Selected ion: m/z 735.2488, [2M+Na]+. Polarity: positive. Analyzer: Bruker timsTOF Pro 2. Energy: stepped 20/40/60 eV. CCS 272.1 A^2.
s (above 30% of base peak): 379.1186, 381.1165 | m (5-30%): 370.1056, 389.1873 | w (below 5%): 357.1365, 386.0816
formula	C20H21ClN2O2
precursor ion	C40H42Cl2N4NaO4+
